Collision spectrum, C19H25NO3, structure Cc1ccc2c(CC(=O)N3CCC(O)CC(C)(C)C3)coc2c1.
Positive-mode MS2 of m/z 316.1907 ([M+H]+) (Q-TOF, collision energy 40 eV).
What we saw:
strong (>30%): 126.128 [C8H16N+] 145.065 [C10H9O+]
medium (5-30%): 67.054 [C5H7+] 81.070 [C6H9+] 109.101 [C8H13+] 124.112 [C8H14N+] 144.139 [C8H18NO+] 152.107 [C9H14NO+]
CCS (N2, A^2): 177.3
